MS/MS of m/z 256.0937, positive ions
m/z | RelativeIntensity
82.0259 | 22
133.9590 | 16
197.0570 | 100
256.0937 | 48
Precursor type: [M+Na]+
Anyone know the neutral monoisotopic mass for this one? 233.1052
Proposed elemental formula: C13H15NO3
Any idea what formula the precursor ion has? C13H15NNaO3+
Key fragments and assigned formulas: 197.0570 C11H10NaO2+, 82.0259 C2H5NNaO+
What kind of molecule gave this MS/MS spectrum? Naphthalenes
Functional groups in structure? carboxylic acid, amide, benzene ring
Structure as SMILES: c1ccc2c(c1)C(NC(C)=O)(C(=O)O)CCC2
So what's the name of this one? 1-acetamido-1,2,3,4-tetrahydronaphthalene-1-carboxylic acid
MS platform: Orbitrap ID-X
Which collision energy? merged NCE 20/30/60
